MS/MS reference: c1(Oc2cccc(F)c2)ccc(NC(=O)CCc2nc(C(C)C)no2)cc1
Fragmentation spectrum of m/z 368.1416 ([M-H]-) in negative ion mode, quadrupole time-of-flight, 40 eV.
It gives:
83.062 10 C4H7N2-
95.026 13
95.030 6 C6H4F-
107.039 74
134.025 10 C7H4NO2-
161.045 6
161.051 13
162.055 10 C9H8NO2-
202.067 100 C12H9FNO-
256.077 18
257.073 6
281.075 7
CCS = 203.5
